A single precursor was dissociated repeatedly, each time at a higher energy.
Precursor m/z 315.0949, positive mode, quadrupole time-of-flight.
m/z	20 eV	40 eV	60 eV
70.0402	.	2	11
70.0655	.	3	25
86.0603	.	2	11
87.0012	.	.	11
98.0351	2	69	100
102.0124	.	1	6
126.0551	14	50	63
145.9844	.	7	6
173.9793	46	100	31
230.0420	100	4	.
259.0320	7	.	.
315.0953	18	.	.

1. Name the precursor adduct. [M+H]+
2. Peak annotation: 230.0420 C8H12N3OS2+, 173.9793 C4H4N3OS2+, 126.0551 C6H8NO2+, 87.0012 C2H3N2S+, 86.0603 C4H8NO+, 70.0655 C4H8N+
3. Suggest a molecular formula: C12H18N4O2S2
4. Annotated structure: CC(C)(C)Nc1nnc(SCC(=O)N2CCCC2=O)s1
